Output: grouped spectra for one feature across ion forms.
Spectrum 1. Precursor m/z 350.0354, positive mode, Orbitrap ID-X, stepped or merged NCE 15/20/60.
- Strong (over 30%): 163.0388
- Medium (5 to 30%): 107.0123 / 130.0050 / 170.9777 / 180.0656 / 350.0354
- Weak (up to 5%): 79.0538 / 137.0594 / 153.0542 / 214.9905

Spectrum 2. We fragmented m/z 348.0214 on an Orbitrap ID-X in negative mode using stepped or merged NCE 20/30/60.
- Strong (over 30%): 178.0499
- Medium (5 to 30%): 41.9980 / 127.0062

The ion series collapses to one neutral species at 349.0281 from 350.0354 as [M+H]+, 349.0287 from 348.0214 as [M-H]-.
MolecularFormula: C15H12ClN3O3S. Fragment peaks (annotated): from the [M+H]+ precursor, 180.0656 C9H10NO3+, 170.9777 C6H4ClN2S+, 163.0388 C9H7O3+, 137.0594 C8H9O2+, 107.0123 C6H3O2+. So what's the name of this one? N-[(5-chloropyridin-2-yl)carbamothioyl]-2,3-dihydro-1,4-benzodioxine-6-carboxamide. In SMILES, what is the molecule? O=C(NC(=S)Nc1ccc(Cl)cn1)c1ccc2c(c1)OCCO2.
